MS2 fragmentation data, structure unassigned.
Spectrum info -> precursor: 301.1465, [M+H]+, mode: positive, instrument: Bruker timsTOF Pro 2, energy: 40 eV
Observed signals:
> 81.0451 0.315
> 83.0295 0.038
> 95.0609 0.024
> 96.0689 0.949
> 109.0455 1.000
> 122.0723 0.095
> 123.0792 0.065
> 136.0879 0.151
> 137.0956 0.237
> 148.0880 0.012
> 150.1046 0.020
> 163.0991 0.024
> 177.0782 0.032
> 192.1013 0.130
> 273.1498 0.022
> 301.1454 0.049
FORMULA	C16H17FN4O
NAME	3-(1,3-dimethyl-1H-pyrazol-5-yl)-1-[(4-fluorophenyl)methyl]-1-(prop-2-yn-1-yl)urea
SMILES	C#CCN(Cc1ccc(F)cc1)C(=O)Nc1cc(C)nn1C
